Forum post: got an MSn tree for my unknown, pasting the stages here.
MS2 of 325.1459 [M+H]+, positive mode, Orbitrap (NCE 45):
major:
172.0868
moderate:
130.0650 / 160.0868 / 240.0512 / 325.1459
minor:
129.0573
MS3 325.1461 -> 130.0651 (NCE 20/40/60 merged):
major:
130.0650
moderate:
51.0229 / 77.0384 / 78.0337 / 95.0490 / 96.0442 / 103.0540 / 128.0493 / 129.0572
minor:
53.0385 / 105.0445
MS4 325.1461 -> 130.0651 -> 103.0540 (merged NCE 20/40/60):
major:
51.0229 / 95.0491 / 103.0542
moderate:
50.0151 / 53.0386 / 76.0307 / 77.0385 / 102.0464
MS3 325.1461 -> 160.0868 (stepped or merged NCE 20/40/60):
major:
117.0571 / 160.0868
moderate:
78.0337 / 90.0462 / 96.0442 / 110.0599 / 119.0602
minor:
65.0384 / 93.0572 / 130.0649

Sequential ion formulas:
C18H18FN4O+ -(C9H10FN3O)-> C9H8N+ -(CHN)-> C8H7+
C18H18FN4O+ -(C9H8FNO)-> C9H10N3+
1. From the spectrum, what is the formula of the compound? C18H17FN4O
2. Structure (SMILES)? Cn1nc(-c2ccccn2)cc1CNC(=O)Cc1ccc(F)cc1
